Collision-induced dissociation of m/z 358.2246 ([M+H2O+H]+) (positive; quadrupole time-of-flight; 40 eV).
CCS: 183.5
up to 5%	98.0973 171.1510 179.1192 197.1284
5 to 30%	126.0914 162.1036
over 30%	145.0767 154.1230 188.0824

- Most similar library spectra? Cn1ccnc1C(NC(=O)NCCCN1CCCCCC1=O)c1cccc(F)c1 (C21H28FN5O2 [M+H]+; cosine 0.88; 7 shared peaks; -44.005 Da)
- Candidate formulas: C19H25N5O (+2.5 ppm), C13H27F2N5O3 (-4.2 ppm), C17H35Cl2NO (-8.3 ppm); 21 CHNOPSFCl formulas within 10 ppm
- Deduce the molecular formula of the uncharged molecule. C19H25N5O
- Inferred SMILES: CC(C)n1nccc1C1OCCC1NCc1nc2ccccc2n1C
